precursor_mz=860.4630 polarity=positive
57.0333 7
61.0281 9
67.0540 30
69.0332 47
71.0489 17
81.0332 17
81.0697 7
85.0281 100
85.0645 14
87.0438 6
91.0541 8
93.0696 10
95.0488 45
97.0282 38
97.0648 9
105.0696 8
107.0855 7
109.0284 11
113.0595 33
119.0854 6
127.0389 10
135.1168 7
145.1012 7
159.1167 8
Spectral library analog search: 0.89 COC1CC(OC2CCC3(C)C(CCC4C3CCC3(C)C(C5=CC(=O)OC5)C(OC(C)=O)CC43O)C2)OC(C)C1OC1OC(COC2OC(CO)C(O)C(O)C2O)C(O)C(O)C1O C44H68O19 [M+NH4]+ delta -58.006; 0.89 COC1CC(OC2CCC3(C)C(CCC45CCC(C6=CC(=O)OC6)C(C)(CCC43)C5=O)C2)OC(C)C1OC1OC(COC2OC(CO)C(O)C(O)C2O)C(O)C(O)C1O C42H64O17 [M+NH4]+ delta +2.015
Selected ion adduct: [M+NH4]+
Anyone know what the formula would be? C42H66O17
Precursor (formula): C42H70NO17+
What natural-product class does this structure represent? Terpenoids; Steroids
Predicted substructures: lactone; alcohol; methoxy; glycoside; steroid-type tetracycle
What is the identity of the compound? Echujin
Q: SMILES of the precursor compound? COC1CC(OC2CCC3(C)C(CCC4C3CCC3(C)C(C5=CC(=O)OC5)CCC43O)C2)OC(C)C1OC1OC(COC2OC(CO)C(O)C(O)C2O)C(O)C(O)C1O
Producer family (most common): Apocynaceae
Instrument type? Orbitrap ID-X
Collision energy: 60% (normalized)
